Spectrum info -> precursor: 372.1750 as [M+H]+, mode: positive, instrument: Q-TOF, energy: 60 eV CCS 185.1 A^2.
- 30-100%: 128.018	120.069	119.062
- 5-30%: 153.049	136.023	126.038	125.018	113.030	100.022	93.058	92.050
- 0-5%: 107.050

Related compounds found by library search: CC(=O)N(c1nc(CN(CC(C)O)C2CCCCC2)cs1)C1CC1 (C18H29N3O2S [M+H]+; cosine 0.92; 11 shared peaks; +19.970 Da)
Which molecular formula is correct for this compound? C20H25N3O2S
Peak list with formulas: 153.049 C7H9N2S+, 136.023 C7H6NS+, 125.018 C5H5N2S+, 107.050 C7H7O+, 100.022 C4H6NS+, 93.058 C6H7N+, 92.050 C6H6N+
Predicted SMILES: O=C(C)N(c1nc(CN2Cc3ccccc3OC(C)(C)C2)cs1)C1CC1
Best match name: N-cyclopropyl-N-{4-[(2,2-dimethyl-2,3,4,5-tetrahydro-1,4-benzoxazepin-4-yl)methyl]-1,3-thiazol-2-yl}acetamide
